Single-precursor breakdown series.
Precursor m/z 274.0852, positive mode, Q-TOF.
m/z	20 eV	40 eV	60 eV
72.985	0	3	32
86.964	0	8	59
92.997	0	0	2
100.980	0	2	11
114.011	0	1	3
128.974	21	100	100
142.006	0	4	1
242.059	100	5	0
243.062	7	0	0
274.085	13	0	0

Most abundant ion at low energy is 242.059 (C11H13ClNO3+); at high energy it is 128.974 (C5H2ClO2+).
Ion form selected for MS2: [M+H]+. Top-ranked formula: C12H16ClNO4. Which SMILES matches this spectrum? COCC1CC(OC)CN1C(=O)c1ccoc1Cl. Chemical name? (2S,4S)-1-(2-chlorofuran-3-carbonyl)-4-methoxy-2-(methoxymethyl)pyrrolidine.
